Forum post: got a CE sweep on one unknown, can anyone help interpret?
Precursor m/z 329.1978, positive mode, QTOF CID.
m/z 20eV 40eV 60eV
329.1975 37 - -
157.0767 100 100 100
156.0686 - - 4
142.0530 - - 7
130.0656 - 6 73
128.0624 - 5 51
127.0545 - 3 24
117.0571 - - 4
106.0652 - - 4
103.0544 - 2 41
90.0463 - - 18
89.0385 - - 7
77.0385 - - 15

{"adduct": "[M+H]+", "formula": "C18H24N4O2", "smiles": "C1CC(NC(=O)COC)CCN1Cc1ccc(-n2cccn2)cc1", "name": "2-methoxy-N-(1-{[4-(1H-pyrazol-1-yl)phenyl]methyl}piperidin-4-yl)acetamide"}
